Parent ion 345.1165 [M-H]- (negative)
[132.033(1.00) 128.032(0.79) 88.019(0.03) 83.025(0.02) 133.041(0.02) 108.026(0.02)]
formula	C17H16F2N4O2
smiles	c12ccc(NC(=O)Nc3c(F)cccc3F)cc1c(CN(C)C)no2
instrument	Orbitrap ID-X
collision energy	NCE 60
